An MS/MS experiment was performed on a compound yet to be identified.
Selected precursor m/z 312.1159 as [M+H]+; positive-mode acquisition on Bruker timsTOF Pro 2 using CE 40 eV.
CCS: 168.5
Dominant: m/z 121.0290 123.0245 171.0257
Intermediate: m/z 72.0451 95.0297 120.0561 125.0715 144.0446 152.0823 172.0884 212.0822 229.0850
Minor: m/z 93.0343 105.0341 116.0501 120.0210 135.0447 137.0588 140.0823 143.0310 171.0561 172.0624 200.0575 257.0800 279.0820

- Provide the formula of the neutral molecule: C14H15F2N3O3
- Any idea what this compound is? 2-(difluoromethoxy)-N-(5-methoxy-1,3-dimethyl-1H-pyrazol-4-yl)benzamide
- Which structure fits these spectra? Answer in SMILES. COc1c(NC(=O)c2ccccc2OC(F)F)c(C)nn1C
